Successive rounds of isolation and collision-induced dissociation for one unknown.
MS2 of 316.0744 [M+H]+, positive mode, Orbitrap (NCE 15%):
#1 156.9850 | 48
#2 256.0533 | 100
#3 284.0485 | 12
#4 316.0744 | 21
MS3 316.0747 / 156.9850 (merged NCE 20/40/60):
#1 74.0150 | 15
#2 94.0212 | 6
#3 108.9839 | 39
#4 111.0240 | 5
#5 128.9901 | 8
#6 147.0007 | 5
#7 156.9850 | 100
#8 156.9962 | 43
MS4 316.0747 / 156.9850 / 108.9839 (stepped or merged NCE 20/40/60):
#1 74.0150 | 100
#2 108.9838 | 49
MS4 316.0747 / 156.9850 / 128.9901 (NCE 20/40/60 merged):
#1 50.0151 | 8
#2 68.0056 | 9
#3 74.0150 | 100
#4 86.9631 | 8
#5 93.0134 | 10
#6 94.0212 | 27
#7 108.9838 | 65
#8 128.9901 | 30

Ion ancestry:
C14H16ClFNO4+, minus C7H13NO3 gives C7H3ClFO+, minus CHFO gives C6H2Cl+
C14H16ClFNO4+, minus C7H13NO3 gives C7H3ClFO+, minus CO gives C6H3ClF+
Determine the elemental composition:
C14H15ClFNO4
Assigned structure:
COC(=O)C1CC(OC)CN1C(=O)c1ccc(F)cc1Cl
